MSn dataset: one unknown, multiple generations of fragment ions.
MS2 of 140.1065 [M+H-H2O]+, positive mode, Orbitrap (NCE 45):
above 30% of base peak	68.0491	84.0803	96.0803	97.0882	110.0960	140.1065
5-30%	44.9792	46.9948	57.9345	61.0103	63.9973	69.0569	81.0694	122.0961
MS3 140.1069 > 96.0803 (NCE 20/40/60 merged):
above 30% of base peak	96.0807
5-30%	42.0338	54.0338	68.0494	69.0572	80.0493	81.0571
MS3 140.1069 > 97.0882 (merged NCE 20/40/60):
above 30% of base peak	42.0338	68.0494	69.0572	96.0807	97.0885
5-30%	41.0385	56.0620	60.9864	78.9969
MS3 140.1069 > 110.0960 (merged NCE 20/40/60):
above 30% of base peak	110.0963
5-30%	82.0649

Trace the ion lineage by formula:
C8H14NO+ -(C2H4O)-> C6H10N+
C8H14NO+ -(C2H3O)-> C6H11N+
C8H14NO+ -(CH2O)-> C7H12N+
Best-fit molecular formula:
C8H15NO2
Putative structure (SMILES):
CN1CCCC1CCC(=O)O
